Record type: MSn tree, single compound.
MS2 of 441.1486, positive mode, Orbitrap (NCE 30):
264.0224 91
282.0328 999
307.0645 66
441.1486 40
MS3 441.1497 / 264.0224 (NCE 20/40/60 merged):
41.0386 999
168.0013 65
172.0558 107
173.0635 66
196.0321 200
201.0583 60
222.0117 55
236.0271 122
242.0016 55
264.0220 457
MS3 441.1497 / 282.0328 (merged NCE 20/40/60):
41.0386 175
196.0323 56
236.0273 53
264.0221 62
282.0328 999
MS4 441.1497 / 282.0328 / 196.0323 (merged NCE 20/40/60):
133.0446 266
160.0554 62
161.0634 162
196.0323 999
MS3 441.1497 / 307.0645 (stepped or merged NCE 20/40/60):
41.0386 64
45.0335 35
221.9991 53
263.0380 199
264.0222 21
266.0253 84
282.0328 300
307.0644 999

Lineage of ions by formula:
C23H23ClFN4O2+, minus C10H15N3 gives C13H8ClFNO2+
C23H23ClFN4O2+, minus C8H10N2 gives C15H13ClFN2O2+
1. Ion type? [M+H]+
2. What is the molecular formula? C23H22ClFN4O2
3. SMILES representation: Cc1ccncc1N1CCN(C(=O)c2cn(C3CC3)c3cc(Cl)c(F)cc3c2=O)CC1
